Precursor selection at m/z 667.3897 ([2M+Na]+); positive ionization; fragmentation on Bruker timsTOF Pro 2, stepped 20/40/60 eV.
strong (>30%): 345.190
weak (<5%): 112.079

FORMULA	C16H26N4O3
FRAGMENTS	345.190 C16H26N4NaO3+
